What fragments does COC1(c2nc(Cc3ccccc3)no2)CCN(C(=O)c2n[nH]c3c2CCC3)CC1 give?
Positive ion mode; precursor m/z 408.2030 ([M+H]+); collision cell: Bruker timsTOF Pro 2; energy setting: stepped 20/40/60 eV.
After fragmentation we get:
strong (>30%): 135.056 408.204
medium (5-30%): 376.177 242.129
weak (<5%): 164.082 77.039 91.054 97.065 216.113 213.103
CCS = 198.6
